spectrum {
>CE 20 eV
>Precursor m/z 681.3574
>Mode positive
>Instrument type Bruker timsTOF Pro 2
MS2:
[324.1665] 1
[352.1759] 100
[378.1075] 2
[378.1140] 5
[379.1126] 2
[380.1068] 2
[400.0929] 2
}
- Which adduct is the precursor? [2M+Na]+
- Determine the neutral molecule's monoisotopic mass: 329.1852
- Elemental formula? C17H23N5O2
